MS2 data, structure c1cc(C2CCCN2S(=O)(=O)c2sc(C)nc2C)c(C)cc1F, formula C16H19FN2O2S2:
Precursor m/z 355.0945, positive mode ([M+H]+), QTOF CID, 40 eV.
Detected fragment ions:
strong (>30%): 113.030 [C5H7NS+] 123.061 [C8H8F+] 163.092 [C11H12F+] 175.984 [C5H6NO2S2+] 193.010
medium (5-30%): 70.996 109.046 [C7H6F+] 112.022 [C5H6NS+] 135.061 [C9H8F+] 143.086 [C11H11+] 148.069 [C10H9F+] 161.076 [C11H10F+] 205.011 355.095 [C16H20FN2O2S2+]
CCS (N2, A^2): 171.7
